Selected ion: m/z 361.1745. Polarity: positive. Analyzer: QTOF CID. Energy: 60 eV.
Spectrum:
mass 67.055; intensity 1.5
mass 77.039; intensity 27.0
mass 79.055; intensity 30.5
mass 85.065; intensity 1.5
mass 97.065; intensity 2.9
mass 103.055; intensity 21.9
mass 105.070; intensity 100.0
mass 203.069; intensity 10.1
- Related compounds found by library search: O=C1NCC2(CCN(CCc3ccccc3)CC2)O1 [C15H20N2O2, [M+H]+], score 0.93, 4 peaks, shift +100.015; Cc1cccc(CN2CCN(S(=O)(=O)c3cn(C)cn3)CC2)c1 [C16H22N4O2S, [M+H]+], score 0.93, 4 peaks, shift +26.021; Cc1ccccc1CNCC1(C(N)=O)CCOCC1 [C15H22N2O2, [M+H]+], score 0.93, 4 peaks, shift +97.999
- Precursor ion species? [M+H]+
- Formulas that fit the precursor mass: C22H29ClS (-1.7 ppm), C17H23F3N2O3 (+3.2 ppm), C15H20F4N6 (-3.7 ppm); 69 CHNOPSFCl formulas within 10 ppm
- Formula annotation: C17H23F3N2O3
- Note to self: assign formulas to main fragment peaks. 203.069 C10H10F3O+, 105.070 C8H9+, 103.055 C8H7+
- Give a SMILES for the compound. Cc1ccc(CNC(=O)C2(CN)CCOCC2)c(OCC(F)(F)F)c1
